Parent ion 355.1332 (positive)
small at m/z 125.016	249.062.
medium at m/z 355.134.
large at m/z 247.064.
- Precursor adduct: [M+H]+
- Elemental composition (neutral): C19H19ClN4O
- Label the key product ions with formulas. 247.064 C13H12ClN2O+
- Predicted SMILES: Cc1nn(Cc2ccccc2Cl)c(C)c1C(=O)NCc1ccccn1
- Instrument: Bruker timsTOF Pro 2
- CE: 20 eV
- Collision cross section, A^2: 188.1
